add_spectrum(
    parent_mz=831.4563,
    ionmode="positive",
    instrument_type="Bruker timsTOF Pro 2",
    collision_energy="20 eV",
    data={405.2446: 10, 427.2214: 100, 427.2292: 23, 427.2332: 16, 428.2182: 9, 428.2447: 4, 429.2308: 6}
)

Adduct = [2M+Na]+
Formula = C20H29FN6O2
